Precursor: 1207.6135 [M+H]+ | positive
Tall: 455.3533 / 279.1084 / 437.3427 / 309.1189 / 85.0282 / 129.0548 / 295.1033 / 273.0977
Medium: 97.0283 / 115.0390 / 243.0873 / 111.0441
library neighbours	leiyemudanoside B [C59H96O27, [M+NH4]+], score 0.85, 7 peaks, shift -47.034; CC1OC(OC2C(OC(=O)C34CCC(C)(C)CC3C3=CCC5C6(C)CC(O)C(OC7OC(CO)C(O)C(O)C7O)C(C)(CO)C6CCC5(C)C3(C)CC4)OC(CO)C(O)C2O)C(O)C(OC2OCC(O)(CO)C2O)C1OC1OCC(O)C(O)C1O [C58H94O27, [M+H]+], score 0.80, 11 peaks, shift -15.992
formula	C58H94O26
fragments	309.1189 C12H21O9+, 279.1084 C11H19O8+, 85.0282 C4H5O2+
rdbe	12
smiles	CC1OC(OC2C(OC3CCC4(C)C(CCC5(C)C4CC=C4C6CC(C)(C)CCC6(C(=O)OC6OC(CO)C(OC7OC(CO)C(O)C(O)C7O)C(O)C6O)CCC45C)C3(C)CO)OCC(O)C2OC2OCC(O)C(O)C2O)C(O)C(O)C1O
name	Fulvotomentoside A
instrument	Orbitrap ID-X
collision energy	NCE 15/20/60 merged
